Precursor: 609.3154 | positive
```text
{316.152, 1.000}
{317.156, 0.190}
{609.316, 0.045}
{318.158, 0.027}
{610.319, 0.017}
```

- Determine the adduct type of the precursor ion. [2M+Na]+
- What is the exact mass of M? 293.1627
- Provide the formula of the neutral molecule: C16H23NO4
- What's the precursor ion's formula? C32H46N2NaO8+
- Annotate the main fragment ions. 316.152 C16H23NNaO4+
- Instrument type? Bruker timsTOF Pro 2
- CE: 20 eV
- CCS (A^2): 246.0
